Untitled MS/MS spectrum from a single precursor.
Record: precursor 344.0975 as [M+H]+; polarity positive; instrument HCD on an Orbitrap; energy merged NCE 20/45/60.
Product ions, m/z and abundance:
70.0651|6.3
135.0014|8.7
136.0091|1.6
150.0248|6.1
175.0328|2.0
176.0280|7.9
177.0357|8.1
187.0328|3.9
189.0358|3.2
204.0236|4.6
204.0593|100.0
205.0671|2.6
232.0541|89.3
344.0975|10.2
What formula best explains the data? C16H14FN5OS
Structure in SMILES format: O=C(Nc1ccncc1F)C1CCCN1c1ncnc2sccc12
